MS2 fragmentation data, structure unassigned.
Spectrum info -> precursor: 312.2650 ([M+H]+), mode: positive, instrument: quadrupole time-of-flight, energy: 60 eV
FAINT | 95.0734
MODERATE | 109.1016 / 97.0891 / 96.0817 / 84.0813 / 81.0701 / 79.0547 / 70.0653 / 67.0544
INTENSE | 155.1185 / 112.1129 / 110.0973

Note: [M+H]+ assumed; M = 312.2650 - 1.0073 = 311.2577 Da.
10 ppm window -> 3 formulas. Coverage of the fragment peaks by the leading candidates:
C17H33N3O2 +1.4 ppm, 100%
C10H30FN9O +6.4 ppm, 1%
C15H32F3N3 +9.3 ppm, 0%
C17H33N3O2 was retained as the molecular formula: +1.4 ppm, RDBE 3, best fragment agreement.
Going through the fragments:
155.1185 C8H15N2O+, loss of C9H19NO
112.1129 C7H14N+, loss of C10H20N2O2
110.0973 C7H12N+, loss of C10H22N2O2
84.0813 C5H10N+, loss of C12H24N2O2; tetrahydropyridinium (piperidine type)
67.0544 C5H7+, loss of C12H27N3O2
Everything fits 3-{[1-(2-methoxyethyl)cyclopentyl]methyl}-1-[(1-methylpiperidin-3-yl)methyl]urea, C17H33N3O2, SMILES COCCC1(CNC(=O)NCC2CCCN(C)C2)CCCC1.
